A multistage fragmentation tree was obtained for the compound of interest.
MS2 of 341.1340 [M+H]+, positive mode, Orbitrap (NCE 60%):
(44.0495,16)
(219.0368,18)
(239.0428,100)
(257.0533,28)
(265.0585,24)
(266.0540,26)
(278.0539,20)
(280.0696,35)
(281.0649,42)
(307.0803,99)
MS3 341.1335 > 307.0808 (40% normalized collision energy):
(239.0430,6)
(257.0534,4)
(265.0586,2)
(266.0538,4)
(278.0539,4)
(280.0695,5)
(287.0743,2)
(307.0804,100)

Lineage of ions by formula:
C14H16F3N6O+ -(H6N2)-> C14H10F3N4O+
Question: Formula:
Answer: C14H15F3N6O
Question: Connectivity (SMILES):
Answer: NCCNc1ncc(C(N)=O)c(Nc2cccc(C(F)(F)F)c2)n1
Question: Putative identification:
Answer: Syk Inhibitor II
